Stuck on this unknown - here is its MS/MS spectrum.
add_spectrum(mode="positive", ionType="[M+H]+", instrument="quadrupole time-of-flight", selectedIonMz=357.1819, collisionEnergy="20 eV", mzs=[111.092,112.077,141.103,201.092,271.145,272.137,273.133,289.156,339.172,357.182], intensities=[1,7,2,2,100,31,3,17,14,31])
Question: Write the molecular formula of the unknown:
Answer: C20H24N2O4
Question: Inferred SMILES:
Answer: O=C(COc1ccc2oc3c(c2c1)CCCC3)NCCNC(=O)C1CC1
